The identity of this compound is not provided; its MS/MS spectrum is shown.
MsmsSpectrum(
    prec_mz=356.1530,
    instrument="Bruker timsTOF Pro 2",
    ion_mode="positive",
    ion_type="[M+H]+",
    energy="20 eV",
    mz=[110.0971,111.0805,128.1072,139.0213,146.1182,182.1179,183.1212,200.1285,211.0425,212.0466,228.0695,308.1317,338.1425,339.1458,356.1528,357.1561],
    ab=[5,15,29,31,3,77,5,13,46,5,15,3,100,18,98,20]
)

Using [M+H]+, the arithmetic 356.1530 - 1.0073 gives 355.1457 Da for M.
Mass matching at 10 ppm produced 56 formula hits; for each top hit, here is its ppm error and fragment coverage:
C15H19F2N5O3 +0.4 ppm, 79%
C17H25NO5S +1.1 ppm, 85%
C15H27F2NO2S2 +1.7 ppm, 79%
On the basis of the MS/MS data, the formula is C17H25NO5S (+1.1 ppm; 6 rings and double bonds).
Observed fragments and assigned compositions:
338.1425 C17H24NO4S+, loss of water (H2O)
228.0695 C10H14NO3S+, loss of C7H12O2
211.0425 C10H11O3S+, loss of C7H15NO2
182.1179 C10H16NO2+, loss of C7H10O3S
139.0213 C7H7OS+, loss of C10H19NO4
128.1072 C7H14NO+, loss of C10H12O4S
111.0805 C7H11O+, loss of C10H15NO4S
Candidate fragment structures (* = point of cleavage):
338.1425 *CC1(CNC(=O)CCS(=O)(=O)c2ccc(C)cc2)CCOCC1
228.0695 *NC(=O)CCS(=O)(=O)c1ccc(C)cc1
211.0425 *C(=O)CCS(=O)(=O)c1ccc(C)cc1
182.1179 *CCC(=O)NCC1(C*)CCOCC1
The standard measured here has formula C17H25NO5S and structure Cc1ccc(S(=O)(=O)CCC(=O)NCC2(CO)CCOCC2)cc1.
